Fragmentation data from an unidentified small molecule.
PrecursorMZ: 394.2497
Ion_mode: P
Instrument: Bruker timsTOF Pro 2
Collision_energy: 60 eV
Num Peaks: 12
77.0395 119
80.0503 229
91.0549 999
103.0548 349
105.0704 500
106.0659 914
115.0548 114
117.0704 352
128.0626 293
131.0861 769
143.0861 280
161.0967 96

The [M+H]+ assignment implies a neutral mass of 394.2497 - 1.0073 = 393.2424 Da.
Of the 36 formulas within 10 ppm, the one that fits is C24H31N3O2 (+2.0 ppm, RDBE 11).
Assigned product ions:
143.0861 C11H11+, loss of C13H21N3O2
131.0861 C10H11+, loss of C14H21N3O2
128.0626 C10H8+, loss of C14H24N3O2
117.0704 C9H9+, loss of C15H23N3O2
106.0659 C7H8N+, loss of C17H24N2O2
105.0704 C8H9+, loss of C16H23N3O2
103.0548 C8H7+, loss of C16H25N3O2
91.0549 C7H7+, loss of C17H25N3O2
80.0503 C5H6N+, loss of C19H26N2O2
Explained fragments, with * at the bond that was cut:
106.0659 *C(C)c1ccncc1
80.0503 *c1ccncc1
Candidate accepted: CC(c1ccncc1)N1CCC(NC(=O)C2(c3ccccc3)CCOCC2)CC1, C24H31N3O2.
